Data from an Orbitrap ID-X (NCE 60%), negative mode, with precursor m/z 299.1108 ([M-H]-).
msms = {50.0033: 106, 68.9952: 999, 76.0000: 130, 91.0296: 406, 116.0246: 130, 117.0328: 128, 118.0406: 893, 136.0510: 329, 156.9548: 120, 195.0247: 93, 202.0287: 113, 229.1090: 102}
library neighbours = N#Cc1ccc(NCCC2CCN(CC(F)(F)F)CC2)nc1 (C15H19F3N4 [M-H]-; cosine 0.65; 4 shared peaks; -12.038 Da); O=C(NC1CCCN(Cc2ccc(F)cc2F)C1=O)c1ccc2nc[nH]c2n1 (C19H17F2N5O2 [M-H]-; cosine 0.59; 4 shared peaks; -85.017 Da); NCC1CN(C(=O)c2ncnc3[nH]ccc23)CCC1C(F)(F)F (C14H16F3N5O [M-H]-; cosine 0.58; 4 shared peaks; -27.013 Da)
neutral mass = 300.1198
formula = C13H15F3N4O
rdbe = 7
smiles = CC(C)(C)C(NC(=O)c1ccnc2[nH]ncc12)C(F)(F)F
